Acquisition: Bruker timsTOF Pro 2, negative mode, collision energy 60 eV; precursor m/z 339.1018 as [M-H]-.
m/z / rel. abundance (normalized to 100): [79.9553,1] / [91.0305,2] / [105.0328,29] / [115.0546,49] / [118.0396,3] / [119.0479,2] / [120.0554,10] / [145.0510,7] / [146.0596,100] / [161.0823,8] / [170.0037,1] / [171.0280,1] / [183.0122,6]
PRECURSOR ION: C18H16ClN4O-
FRAGMENTS: 161.0823 C8H9N4-, 146.0596 C9H8NO-, 145.0510 C7H5N4-, 115.0546 C9H7-
FORMULA: C18H17ClN4O
SMILES: Cc1nn(C)c2ncc(NC(=O)C3CCc4c(Cl)cccc43)cc12
